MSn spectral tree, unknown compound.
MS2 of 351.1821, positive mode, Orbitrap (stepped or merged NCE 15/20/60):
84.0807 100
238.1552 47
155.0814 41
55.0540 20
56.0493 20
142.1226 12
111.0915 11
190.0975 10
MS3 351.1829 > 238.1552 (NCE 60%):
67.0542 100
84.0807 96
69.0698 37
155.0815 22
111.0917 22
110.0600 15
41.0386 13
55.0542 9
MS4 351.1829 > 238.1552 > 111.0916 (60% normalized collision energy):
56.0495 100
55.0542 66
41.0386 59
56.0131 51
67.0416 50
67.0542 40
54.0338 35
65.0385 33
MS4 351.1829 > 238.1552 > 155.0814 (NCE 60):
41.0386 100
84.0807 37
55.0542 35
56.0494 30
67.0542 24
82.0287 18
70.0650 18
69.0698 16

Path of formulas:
C17H24FN4O3+ -(C5H4FNO)-> C12H20N3O2+ -(C6H9NO2)-> C6H11N2+
C17H24FN4O3+ -(C5H4FNO)-> C12H20N3O2+ -(C5H9N)-> C7H11N2O2+
Precursor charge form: [M+H]+. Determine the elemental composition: C17H23FN4O3. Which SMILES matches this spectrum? O=C1NCCCCC1NC(=O)N1CCC(Oc2ncccc2F)CC1.
